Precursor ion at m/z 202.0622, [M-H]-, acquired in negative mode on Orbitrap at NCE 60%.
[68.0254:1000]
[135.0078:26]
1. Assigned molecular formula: C10H9N3O2
2. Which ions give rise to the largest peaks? 68.0254 C2H2N3-
3. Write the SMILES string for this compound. O=C(O)c1cccc(Cn2cncn2)c1
